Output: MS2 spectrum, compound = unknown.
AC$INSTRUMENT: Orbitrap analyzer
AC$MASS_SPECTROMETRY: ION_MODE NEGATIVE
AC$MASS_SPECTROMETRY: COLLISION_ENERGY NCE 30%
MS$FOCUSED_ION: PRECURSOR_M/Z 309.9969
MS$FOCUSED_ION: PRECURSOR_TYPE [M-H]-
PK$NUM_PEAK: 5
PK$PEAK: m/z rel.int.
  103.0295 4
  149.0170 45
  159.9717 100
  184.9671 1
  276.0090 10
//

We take [M-H]-, so the intact neutral weighs 309.9969 + 1.0073 = 311.0042 Da.
A 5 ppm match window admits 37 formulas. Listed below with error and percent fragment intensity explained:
C11H7ClFN5OS -0.7 ppm, 99%
C8H10FN3O5S2 -1.3 ppm, 100%
C13H11Cl2N3S -2.9 ppm, 100%
C7H8F2N5O3PS -3.8 ppm, 100%
C8H8ClF2N5O2S -4.4 ppm, 100%
Tied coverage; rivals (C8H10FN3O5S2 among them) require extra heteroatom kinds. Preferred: C13H11Cl2N3S, -2.9 ppm, RDBE 9.
The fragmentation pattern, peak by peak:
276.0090 C13H8Cl2N3-, loss of hydrogen sulfide (H2S)
159.9717 C6H4Cl2N-, loss of C7H6N2S
This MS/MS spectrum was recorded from c1ccc(CN=C(S)Nc2ccc(Cl)c(Cl)c2)cn1, which has the formula C13H11Cl2N3S.
